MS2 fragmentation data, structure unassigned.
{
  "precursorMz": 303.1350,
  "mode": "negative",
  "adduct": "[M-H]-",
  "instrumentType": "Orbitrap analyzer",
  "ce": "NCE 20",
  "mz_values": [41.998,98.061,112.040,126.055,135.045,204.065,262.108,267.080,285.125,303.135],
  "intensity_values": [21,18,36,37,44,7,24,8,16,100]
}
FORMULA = C16H20N2O4
NAME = 2-(3,5-dimethyl-1,2-oxazol-4-yl)-N-[(4-hydroxy-4,5,6,7-tetrahydro-1-benzofuran-4-yl)methyl]acetamide
SMILES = Cc1noc(C)c1CC(=O)NCC1(O)CCCc2occc21
